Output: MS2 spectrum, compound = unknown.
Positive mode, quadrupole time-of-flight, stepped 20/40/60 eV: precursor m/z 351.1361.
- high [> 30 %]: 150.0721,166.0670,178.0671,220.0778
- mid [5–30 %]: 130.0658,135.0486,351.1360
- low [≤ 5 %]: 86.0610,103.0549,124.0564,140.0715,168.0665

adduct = [M+H]+
formula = C17H19FN2O5
smiles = C1(=O)CCc2cc(F)ccc2N1CCC(=O)N1CCOCC1C(=O)O
name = 4-[3-(6-fluoro-2-oxo-1,2,3,4-tetrahydroquinolin-1-yl)propanoyl]morpholine-3-carboxylic acid
